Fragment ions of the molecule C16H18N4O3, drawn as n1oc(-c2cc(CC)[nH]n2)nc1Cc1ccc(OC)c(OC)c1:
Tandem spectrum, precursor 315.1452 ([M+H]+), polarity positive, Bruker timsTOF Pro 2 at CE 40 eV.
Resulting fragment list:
```text
1) 107.0495 [3]
2) 123.0557 [100]
3) 147.0557 [3]
4) 151.0759 [16]
5) 162.0791 [12]
6) 163.0633 [3]
7) 177.0661 [5]
8) 178.0730 [3]
9) 193.0975 [9]
```
Ion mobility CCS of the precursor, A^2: 178.2
